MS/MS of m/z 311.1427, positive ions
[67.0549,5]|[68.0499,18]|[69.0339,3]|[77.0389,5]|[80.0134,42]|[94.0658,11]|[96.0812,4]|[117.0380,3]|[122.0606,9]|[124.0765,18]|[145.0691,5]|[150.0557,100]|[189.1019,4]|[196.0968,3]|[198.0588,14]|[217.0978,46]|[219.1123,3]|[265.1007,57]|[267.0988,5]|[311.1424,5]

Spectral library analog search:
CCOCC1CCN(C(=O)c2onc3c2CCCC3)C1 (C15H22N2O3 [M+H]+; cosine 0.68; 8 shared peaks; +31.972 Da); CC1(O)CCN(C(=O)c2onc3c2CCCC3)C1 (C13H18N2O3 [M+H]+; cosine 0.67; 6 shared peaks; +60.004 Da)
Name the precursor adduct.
[M+H]+
Possible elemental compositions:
C15H22N2O3S (+1.0 ppm), C8H22N8OS2 (-1.2 ppm), C10H17F3N6O2 (-3.5 ppm), C14H27ClO3S (-4.9 ppm), C15H22F4S (-7.8 ppm); 38 CHNOPSFCl formulas within 10 ppm
Determine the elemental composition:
C15H22N2O3S
Identify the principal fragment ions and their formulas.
265.1007 C13H17N2O2S+, 217.0978 C12H13N2O2+, 150.0557 C8H8NO2+, 80.0134 C4H2NO+, 68.0499 C4H6N+
Which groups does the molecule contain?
amide, thioether
Any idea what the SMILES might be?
C1(OCC)CC(NC(=O)c2onc3c2CCCC3)C1SC
MS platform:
Bruker timsTOF Pro 2
Which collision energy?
20/40/60 eV combined
CCS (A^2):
175.6
